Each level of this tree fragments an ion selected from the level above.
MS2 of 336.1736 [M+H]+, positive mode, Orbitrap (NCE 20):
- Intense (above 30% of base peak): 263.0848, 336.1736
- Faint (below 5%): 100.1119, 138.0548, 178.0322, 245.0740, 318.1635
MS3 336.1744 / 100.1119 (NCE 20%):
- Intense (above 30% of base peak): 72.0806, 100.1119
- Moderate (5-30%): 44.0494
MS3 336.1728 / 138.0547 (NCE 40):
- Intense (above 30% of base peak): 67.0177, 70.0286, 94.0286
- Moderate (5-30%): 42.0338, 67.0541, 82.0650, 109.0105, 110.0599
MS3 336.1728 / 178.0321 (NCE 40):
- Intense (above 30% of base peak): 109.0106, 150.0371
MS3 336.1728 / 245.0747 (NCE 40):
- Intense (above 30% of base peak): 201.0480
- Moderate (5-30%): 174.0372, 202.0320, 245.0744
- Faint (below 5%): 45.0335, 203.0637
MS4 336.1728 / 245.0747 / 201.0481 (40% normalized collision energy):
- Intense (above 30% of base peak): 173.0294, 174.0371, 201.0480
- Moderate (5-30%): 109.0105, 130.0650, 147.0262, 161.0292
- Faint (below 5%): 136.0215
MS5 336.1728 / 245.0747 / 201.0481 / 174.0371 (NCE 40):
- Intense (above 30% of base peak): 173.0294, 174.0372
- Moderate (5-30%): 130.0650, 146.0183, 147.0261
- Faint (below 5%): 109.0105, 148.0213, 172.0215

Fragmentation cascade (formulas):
C17H26N3O2S+, minus C11H12N2O2S gives C6H14N+
C17H26N3O2S+, minus C10H18N2S gives C7H8NO2+
C17H26N3O2S+, minus C8H18N2O gives C9H8NOS+
C17H26N3O2S+, minus C4H13NO gives C13H13N2OS+, minus C2H4O gives C11H9N2S+, minus CHN gives C10H8NS+
Q: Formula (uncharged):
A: C17H25N3O2S
Q: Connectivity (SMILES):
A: CCN(CC)CCNC(=O)CC1CSc2ccccc2NC1=O
